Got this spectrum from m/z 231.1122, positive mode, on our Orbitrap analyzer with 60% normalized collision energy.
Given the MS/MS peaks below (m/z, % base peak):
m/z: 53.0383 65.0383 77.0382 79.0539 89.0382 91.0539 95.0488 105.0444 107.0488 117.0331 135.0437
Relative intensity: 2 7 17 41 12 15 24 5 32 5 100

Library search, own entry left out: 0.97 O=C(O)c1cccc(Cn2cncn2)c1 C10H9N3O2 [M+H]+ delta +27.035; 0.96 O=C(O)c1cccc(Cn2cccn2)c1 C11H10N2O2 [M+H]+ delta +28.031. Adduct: [M+H]+. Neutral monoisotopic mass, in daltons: 230.1055. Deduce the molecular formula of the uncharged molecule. C13H14N2O2. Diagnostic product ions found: 91.0539 = benzyl/tropylium; 77.0382 = phenyl. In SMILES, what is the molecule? n1c(C)cc(C)n1Cc1cccc(C(=O)O)c1.
